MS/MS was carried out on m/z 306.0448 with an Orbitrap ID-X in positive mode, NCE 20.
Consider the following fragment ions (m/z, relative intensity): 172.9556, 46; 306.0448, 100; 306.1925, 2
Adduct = [M+H]+
Candidate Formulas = C16H13Cl2NO (+0.3 ppm), C9H12ClF4N3S (-0.4 ppm), C12H8FN5O2S (-2.5 ppm); 29 CHNOPSFCl formulas within 5 ppm
Formula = C16H13Cl2NO
Smiles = CC1Cc2ccccc2N1C(=O)c1ccc(Cl)c(Cl)c1
